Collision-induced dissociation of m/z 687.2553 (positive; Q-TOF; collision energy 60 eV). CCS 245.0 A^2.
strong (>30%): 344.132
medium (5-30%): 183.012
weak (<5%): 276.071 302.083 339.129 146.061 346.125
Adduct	[2M+H]+
Formula	C19H21NO3S
Smiles	CC1CCCN(C(=O)c2cccc(S(C)(=O)=O)c2)c2ccccc21
